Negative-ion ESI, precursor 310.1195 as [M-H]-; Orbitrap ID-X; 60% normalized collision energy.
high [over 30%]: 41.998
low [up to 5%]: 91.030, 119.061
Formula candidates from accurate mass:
C15H19F2N3S (0.0 ppm), C9H18F5N3O3 (-0.2 ppm), C17H17N3O3 (-0.7 ppm), C8H19FN7O3P (-1.0 ppm), C13H21F3NO2P (+1.9 ppm); 19 CHNOPSFCl formulas within 5 ppm
Identify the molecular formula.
C17H17N3O3
Substructure-indicative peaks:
41.998 = cyanate
Can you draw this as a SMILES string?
n1ccc(C(=O)NCC(C(=O)O)c2ccccc2)nc1C1CC1
